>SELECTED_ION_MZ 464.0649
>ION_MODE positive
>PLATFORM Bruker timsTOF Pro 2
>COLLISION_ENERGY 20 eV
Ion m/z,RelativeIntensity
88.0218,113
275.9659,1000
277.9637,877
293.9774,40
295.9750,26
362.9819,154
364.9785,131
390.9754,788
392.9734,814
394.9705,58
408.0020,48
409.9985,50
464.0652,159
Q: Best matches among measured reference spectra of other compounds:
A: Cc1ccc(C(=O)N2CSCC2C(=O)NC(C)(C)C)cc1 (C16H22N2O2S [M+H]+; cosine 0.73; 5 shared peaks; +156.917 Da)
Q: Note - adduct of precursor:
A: [M+H]+
Q: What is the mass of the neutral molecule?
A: 463.0565
Q: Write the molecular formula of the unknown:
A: C20H22BrN3O3S
Q: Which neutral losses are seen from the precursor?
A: C4H8 (butene) to 408.0020
Q: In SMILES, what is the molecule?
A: CC(C)(C)NC(=O)C1CSCN1C(=O)c1ccc(Oc2cccc(Br)c2)nc1
